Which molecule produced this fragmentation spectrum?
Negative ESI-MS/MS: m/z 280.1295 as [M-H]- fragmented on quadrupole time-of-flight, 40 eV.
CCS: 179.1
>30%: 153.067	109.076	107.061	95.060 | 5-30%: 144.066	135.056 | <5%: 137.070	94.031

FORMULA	C13H19N3O4
SMILES	Cc1cc(C)n(CC(=O)N2CCOC(CC(=O)O)C2)n1
